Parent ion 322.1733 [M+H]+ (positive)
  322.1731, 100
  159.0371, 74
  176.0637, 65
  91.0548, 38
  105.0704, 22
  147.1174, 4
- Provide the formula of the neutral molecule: C17H21F2N3O
- Which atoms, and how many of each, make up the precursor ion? C17H22F2N3O+
- Proposed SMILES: c1(C(CNC(=O)c2ccn(CC(F)F)n2)C(C)C)ccccc1
- MS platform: Bruker timsTOF Pro 2
- CE: 20 eV
- CCS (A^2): 176.1
